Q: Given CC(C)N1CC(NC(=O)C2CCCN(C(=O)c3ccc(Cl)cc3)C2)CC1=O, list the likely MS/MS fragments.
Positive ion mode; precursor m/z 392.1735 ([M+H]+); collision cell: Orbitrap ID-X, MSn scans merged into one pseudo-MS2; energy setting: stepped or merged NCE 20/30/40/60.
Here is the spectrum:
41.0386/44 C3H5+
56.0494/121 C3H6N+
65.0385/24 C5H5+
74.0150/60 C6H2+
75.0229/410 C6H3+
84.0442/447 C4H6NO+
84.9839/31
93.0334/32 C6H5O+
94.0413/40
110.9996/59 C6H4Cl+
126.0911/453 C7H12NO+
129.0101/281
138.9944/999 C7H4ClO+
139.0056/270
165.1022/39 C9H13N2O+
222.0681/114 C12H13ClNO+
236.1758/155 C13H22N3O+
250.0630/340 C13H13ClNO2+
267.0896/132 C13H16ClN2O2+
392.1736/161 C20H27ClN3O3+
